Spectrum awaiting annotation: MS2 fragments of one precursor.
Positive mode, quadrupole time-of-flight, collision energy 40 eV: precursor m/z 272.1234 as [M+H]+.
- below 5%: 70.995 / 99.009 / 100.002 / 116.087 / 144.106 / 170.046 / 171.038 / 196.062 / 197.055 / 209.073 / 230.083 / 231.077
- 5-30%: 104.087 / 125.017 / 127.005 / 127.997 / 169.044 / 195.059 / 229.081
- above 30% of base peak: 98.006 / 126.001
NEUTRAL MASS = 271.1155
PRECURSOR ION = C12H19FN3OS+
FRAGMENTS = 229.081 C10H14FN2OS+; 169.044 C7H9N2OS+; 126.001 C5H4NOS+; 125.017 C5H5N2S+; 98.006 C4H4NS+
FORMULA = C12H18FN3OS
RDBE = 5
GROUPS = amide, tertiary amine, piperazine
SMILES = Cc1cc(C(=O)N2CCN(CCCF)CC2)ns1
